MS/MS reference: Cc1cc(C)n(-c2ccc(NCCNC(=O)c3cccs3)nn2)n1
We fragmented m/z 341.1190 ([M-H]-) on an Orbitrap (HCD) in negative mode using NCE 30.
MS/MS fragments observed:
peak_mz:
41.9980 82.9955 188.0933 257.1147 341.1177
Height:
1.00 0.16 0.19 0.25 0.05
annotation:
[CNO-] [C4H3S-] [C9H10N5-] [C12H13N6O-] [C16H17N6OS-]
